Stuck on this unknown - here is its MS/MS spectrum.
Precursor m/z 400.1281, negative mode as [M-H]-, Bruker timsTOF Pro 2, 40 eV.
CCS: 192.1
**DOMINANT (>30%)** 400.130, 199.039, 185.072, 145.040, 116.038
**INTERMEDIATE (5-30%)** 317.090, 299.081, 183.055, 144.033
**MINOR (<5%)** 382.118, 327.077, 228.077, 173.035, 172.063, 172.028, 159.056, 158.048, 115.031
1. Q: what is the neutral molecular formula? C21H18F3N3O2
2. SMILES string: CC(c1cccc(C(F)(F)F)c1)N(C(=O)c1n[nH]c2ccccc2c1=O)C1CC1
